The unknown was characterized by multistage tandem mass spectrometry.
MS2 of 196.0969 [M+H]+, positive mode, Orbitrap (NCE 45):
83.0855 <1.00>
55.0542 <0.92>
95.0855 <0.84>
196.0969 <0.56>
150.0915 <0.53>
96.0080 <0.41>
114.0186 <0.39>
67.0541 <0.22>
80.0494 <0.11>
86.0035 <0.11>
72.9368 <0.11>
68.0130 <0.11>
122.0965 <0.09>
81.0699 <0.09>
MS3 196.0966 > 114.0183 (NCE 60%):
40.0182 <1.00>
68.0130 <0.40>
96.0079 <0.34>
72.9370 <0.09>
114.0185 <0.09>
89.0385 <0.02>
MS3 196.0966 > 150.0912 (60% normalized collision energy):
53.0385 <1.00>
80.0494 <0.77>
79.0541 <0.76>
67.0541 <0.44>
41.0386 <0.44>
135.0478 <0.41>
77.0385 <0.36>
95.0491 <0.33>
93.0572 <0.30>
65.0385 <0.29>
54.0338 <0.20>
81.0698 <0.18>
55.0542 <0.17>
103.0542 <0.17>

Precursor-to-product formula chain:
C10H14NO3+ -(C6H10)-> C4H4NO3+
C10H14NO3+ -(CH2O2)-> C9H12NO+
FORMULA: C10H13NO3
SMILES: O=C(O)c1coc(C2CCCCC2)n1
NAME: 2-Cyclohexyl-oxazole-4-carboxylic acid
